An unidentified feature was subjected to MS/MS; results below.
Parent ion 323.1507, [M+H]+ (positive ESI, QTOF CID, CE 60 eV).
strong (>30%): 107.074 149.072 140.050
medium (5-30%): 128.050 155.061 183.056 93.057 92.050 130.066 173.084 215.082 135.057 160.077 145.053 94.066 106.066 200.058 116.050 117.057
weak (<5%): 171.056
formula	C18H18N4O2
smiles	COc1cc(CNC(=O)NCc2cccnc2)c2ccccc2n1
